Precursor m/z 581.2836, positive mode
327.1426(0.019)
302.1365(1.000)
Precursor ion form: [2M+Na]+. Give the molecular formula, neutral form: C15H21NO4. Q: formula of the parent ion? C30H42N2NaO8+. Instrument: Bruker timsTOF Pro 2. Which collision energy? stepped 20/40/60 eV. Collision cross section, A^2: 255.6.
